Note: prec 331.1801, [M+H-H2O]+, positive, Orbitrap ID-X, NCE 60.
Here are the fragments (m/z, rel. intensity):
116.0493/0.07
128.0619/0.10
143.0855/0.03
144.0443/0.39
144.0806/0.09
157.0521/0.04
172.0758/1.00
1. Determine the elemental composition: C22H24N2O2
2. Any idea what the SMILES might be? CCn1cc(C(=O)NCC2(C(O)c3ccccc3)CC2)c2ccccc21
